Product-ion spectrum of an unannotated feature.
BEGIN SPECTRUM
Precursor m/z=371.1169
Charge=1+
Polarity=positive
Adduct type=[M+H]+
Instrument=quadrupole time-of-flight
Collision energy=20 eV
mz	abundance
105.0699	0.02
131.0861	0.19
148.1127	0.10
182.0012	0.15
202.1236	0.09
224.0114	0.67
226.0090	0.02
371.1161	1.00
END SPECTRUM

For [M+H]+ the neutral molecule weighs 371.1169 - 1.0073 = 370.1096.
Mass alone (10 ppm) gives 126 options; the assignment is C20H19ClN2O3, error +3.3 ppm, RDBE 12.
Assigned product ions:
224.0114 C10H7ClNO3+, loss of C10H13N
202.1236 C13H16NO+, loss of C7H4ClNO2
182.0012 C8H5ClNO2+, loss of C12H15NO
148.1127 C10H14N+, loss of C10H6ClNO3
131.0861 C10H11+, loss of C10H9ClN2O3
The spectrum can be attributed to 6-chloro-3-[3-oxo-3-(2,3,4,5-tetrahydro-1H-2-benzazepin-2-yl)propyl]-2,3-dihydro-1,3-benzoxazol-2-one, C20H19ClN2O3, O=C(CCn1c(=O)oc2cc(Cl)ccc21)N1CCCc2ccccc2C1.
